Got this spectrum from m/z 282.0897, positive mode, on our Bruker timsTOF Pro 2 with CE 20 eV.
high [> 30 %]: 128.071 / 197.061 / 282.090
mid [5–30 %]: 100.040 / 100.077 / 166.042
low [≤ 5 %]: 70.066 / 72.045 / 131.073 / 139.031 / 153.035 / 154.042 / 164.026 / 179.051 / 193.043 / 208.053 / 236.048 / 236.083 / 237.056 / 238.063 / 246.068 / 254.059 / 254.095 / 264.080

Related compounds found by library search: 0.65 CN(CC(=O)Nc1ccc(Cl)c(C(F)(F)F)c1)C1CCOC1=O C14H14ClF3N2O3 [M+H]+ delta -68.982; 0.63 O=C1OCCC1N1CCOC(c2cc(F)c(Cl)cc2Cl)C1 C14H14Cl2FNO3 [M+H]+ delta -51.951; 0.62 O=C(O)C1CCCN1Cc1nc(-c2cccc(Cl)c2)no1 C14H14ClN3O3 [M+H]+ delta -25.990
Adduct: [M+H]+
Calc. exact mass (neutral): 281.0819
Formula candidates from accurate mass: C14H16ClNO3 (+2.0 ppm), C11H17ClFNO4 (-2.1 ppm), C7H10F3N7O2 (-8.5 ppm); 33 CHNOPSFCl formulas within 10 ppm
What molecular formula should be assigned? C14H16ClNO3
Exercise: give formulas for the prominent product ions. 264.080 C14H15ClNO2+; 254.095 C13H17ClNO2+; 238.063 C12H13ClNO2+; 197.061 C13H9O2+; 166.042 C9H9ClN+; 128.071 C6H10NO2+; 100.077 C5H10NO+; 100.040 C4H6NO2+
Which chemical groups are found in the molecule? lactone, tertiary amine, benzene ring, morpholine, aryl chloride
Propose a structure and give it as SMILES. O=C1OCCC1N1CCOC(c2ccc(Cl)cc2)C1
